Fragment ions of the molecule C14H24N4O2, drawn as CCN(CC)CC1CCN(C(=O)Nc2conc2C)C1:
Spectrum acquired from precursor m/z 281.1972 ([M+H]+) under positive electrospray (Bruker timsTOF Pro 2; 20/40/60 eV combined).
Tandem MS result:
84.081(0.120) [C5H10N+]
86.097(0.849) [C5H12N+]
110.061(0.032) [C6H8NO+]
125.035(0.023) [C5H5N2O2+]
157.170(0.195) [C9H21N2+]
183.150(0.639) [C10H19N2O+]
208.108(0.058) [C10H14N3O2+]
281.198(1.000) [C14H25N4O2+]
